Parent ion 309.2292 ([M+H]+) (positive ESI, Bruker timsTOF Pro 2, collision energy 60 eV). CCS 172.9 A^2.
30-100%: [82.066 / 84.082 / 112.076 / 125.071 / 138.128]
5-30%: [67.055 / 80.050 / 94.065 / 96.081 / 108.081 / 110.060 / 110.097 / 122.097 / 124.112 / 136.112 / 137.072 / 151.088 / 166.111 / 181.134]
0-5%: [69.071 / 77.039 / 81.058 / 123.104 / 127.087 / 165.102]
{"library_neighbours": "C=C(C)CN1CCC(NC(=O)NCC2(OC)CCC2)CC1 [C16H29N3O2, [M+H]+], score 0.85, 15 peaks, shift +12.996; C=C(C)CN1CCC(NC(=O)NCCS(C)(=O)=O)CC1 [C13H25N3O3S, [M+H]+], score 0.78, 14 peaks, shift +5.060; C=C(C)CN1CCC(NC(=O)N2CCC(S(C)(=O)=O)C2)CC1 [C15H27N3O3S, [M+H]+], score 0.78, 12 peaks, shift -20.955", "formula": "C16H28N4O2", "fragments": "138.128 C9H16N+, 125.071 C6H9N2O+, 112.076 C6H10NO+, 84.082 C5H10N+, 82.066 C5H8N+", "diagnostic_ions": "84.082 = tetrahydropyridinium (piperidine type)", "smiles": "C=C(C)CN1CCC(NC(=O)N2CCC(C(N)=O)CC2)CC1"}
